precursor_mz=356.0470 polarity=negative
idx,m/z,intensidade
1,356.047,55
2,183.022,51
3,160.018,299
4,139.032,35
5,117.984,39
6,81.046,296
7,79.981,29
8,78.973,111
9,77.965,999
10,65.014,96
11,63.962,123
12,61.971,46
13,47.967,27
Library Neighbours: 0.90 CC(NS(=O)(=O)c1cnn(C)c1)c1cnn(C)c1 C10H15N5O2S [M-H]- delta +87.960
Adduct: [M-H]-
Candidate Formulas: C14H16ClN3O4S (-2.0 ppm), C7H15F4N5O3S2 (-2.7 ppm), C15H11N5O4S (+3.1 ppm), C11H16FNO9S (+3.6 ppm), C9H18F3NO6S2 (+4.2 ppm); 70 CHNOPSFCl formulas within 5 ppm
Formula: C14H16ClN3O4S
Precursor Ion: C14H15ClN3O4S-
Fragments: 160.018 C4H6N3O2S-, 81.046 C4H5N2-, 77.965 NO2S-
Groups: carboxylic acid, sulfonamide, benzene ring, pyrazole, aryl chloride
Smiles: Cn1cc(S(=O)(=O)NCC(Cc2cccc(Cl)c2)C(=O)O)cn1
Instrument: Orbitrap ID-X, MSn scans merged into one pseudo-MS2
Collision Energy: NCE 20/30/40/60 merged
